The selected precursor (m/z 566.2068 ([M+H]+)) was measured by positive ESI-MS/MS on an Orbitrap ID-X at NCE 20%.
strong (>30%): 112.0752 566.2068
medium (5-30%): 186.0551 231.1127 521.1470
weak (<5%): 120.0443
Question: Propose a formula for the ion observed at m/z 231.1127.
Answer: C13H15N2O2+
Question: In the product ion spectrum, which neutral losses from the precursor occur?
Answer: C2H7N (dimethylamine or ethylamine) to 521.1470
Question: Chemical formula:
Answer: C31H28ClN7O2
Question: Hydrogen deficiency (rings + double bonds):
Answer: 21
Question: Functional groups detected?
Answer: amide; tertiary amine; aniline nitrogen; benzene ring; indole; pyrimidine; aryl chloride
Question: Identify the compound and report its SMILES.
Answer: CN(C)CC=CC(=O)Nc1ccc(C(=O)Nc2cccc(Nc3ncc(Cl)c(-c4c[nH]c5ccccc45)n3)c2)cc1
Question: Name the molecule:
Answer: THZ1
